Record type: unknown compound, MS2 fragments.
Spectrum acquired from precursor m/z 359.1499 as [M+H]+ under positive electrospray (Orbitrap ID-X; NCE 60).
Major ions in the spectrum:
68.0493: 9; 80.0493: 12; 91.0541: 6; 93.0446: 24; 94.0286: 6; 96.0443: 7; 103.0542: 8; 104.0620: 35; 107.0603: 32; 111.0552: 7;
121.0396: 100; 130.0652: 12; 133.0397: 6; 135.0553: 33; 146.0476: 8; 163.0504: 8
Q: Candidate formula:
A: C21H18N4O2
Q: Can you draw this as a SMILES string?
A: Nc1ncccc1-c1cc(Cc2ccc(COc3ccccn3)cc2)no1
